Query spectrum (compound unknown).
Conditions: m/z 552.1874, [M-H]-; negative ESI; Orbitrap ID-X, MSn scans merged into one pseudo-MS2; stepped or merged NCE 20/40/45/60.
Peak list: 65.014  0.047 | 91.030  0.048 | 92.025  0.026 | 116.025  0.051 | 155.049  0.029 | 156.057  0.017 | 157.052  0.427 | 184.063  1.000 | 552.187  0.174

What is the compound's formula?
C26H23F4N9O
Structure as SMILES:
N#CCC1(n2cc(-c3ncnc4[nH]ccc34)cn2)CN(C2CCN(C(=O)c3ccnc(C(F)(F)F)c3F)CC2)C1
Compound:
Itacitinib
